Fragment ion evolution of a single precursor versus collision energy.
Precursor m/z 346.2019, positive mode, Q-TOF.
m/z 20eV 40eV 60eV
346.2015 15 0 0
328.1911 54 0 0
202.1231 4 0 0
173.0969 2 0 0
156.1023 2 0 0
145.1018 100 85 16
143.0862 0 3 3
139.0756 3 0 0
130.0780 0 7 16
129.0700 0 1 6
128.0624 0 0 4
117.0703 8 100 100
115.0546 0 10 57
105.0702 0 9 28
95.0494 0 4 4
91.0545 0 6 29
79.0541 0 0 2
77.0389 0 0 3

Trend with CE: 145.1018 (C11H13+) dominant early, 117.0703 (C9H9+) dominant late.
Q: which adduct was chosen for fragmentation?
[M+H]+
Fragment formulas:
328.1911 C20H26NO3+, 145.1018 C11H13+, 130.0780 C10H10+, 117.0703 C9H9+, 115.0546 C9H7+, 105.0702 C8H9+, 91.0545 C7H7+
Proposed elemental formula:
C20H27NO4
Top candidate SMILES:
Cc1ccccc1C1(C(=O)NCC(C(=O)O)C2CCOCC2)CCC1
